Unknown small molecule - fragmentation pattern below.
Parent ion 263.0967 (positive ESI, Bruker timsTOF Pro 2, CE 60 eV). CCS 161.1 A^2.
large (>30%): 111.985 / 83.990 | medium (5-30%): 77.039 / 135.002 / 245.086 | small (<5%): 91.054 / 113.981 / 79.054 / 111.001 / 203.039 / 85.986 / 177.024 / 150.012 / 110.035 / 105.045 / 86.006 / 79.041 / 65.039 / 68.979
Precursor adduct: [M+H]+
Monoisotopic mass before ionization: 262.0888
Elemental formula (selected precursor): C12H15N4OS+
Which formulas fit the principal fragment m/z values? 245.086 C12H13N4S+; 203.039 C9H7N4S+; 111.985 C4H2NOS+; 111.001 C4H3N2S+; 83.990 C3H2NS+
Assign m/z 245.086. C12H13N4S+
Losses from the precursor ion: H2O (water) to 245.086
Give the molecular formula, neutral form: C12H14N4OS
RDB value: 8
Which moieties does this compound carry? amide, pyrazole, thiazole
Elucidated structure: O=C(Nc1cc(C2CCCC2)[nH]n1)c1cscn1
